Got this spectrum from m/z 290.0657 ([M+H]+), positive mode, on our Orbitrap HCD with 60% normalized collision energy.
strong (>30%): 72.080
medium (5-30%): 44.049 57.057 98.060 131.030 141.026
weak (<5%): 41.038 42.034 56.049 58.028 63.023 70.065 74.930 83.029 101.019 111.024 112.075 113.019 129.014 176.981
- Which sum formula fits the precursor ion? C12H14F2NO3S+
- Based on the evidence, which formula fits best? C12H13F2NO3S
- Ring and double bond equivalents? 6
- Assigned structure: CN(C(=O)CS(=O)(=O)c1cc(F)ccc1F)C1CC1
